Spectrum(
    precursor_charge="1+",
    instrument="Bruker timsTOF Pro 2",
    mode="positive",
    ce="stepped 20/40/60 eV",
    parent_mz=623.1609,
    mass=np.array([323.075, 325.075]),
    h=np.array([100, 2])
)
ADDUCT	[2M+Na]+
FORMULA	C12H14F2N4OS
